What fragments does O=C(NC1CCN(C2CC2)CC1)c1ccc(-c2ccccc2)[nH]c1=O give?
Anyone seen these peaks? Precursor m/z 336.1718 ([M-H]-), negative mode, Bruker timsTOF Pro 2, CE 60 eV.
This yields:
101.040 (81), 141.058 (70, C10H7N-), 142.066 (60, C10H8N-), 169.054 (35, C11H7NO-), 170.061 (999, C11H8NO-), 195.056 (42, C12H7N2O-), 239.082 (53, C14H11N2O2-)
Ion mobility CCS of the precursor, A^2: 194.1
